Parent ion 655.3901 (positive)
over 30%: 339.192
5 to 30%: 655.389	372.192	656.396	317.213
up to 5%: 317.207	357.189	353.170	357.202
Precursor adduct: [2M+Na]+
What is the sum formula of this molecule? C16H24N6O
MS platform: Bruker timsTOF Pro 2
Collision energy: 20 eV
Collision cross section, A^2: 259.4
